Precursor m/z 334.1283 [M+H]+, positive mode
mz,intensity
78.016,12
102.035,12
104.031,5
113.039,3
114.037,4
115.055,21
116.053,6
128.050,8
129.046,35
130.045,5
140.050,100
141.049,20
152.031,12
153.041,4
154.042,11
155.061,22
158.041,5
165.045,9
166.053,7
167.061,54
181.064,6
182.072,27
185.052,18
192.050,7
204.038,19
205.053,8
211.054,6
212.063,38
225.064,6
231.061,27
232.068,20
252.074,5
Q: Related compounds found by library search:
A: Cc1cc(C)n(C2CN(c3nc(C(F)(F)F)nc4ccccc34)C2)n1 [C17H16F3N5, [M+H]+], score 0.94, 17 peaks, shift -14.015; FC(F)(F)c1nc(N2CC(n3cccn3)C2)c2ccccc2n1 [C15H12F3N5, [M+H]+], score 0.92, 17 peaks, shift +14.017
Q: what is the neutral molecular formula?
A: C16H14F3N5
Q: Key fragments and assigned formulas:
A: 212.063 C12H7FN3+, 167.061 C11H7N2+, 129.046 C8H5N2+
Q: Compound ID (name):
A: 4-[3-(4-methyl-1H-pyrazol-1-yl)azetidin-1-yl]-2-(trifluoromethyl)quinazoline
Q: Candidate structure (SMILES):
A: FC(F)(F)c1nc(N2CC(n3cc(C)cn3)C2)c2ccccc2n1
Q: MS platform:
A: Bruker timsTOF Pro 2
Q: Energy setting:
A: 60 eV
Q: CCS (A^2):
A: 175.2
